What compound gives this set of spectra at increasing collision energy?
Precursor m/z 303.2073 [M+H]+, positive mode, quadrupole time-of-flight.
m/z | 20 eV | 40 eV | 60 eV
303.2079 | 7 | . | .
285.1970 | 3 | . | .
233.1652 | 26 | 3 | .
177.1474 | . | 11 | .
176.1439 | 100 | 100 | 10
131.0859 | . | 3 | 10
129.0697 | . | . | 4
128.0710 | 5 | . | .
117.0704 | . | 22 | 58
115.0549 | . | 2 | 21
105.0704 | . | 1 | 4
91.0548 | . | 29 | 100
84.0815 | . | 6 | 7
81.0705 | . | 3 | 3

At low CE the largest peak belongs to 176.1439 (C12H18N+); by high CE, 91.0548 (C7H7+) is largest.
Q: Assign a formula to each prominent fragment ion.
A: 233.1652 C14H21N2O+, 176.1439 C12H18N+, 131.0859 C10H11+, 117.0704 C9H9+, 115.0549 C9H7+, 91.0548 C7H7+
Q: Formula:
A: C18H26N2O2
Q: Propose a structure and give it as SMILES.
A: CCCC(=O)NCC(=O)N1CCCCC1Cc1ccccc1
